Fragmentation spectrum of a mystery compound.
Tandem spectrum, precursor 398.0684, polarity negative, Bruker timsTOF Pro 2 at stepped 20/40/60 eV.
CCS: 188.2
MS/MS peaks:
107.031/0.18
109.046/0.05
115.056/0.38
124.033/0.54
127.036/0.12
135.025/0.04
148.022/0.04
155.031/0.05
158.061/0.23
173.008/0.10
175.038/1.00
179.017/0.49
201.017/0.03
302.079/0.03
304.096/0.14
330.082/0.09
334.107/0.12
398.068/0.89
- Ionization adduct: [M-H]-
- Fragment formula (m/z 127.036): C7H5F2-
- Candidate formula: C18H16F3NO4S
- Degrees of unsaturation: 10
- What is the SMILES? O=C(Cc1ccc(OC(F)F)c(F)c1)NC1CS(=O)(=O)Cc2ccccc21
